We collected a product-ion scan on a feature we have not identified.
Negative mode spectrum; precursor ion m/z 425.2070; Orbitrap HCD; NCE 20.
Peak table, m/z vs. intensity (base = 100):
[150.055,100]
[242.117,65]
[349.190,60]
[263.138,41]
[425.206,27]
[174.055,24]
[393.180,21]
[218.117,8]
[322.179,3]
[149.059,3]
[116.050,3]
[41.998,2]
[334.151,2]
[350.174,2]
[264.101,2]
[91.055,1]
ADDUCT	[M-H]-
FORMULA	C24H30N2O5
SMILES	COC(=O)C(Cc1ccccc1)NC(=O)C(CC(C)C)NC(=O)c1ccc(OC)cc1
